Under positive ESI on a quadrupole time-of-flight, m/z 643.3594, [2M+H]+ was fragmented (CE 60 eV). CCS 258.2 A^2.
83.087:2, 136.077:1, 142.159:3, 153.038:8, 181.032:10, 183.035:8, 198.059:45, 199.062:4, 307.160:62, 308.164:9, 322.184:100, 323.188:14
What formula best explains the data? C18H27NO2S
Peak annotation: 322.184 C18H28NO2S+; 307.160 C17H25NO2S+; 198.059 C9H12NO2S+
Identify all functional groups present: amide, benzene ring
Structure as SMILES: CS(=O)c1ccc(CC(=O)NCC2(C)CCCCCC2)cc1
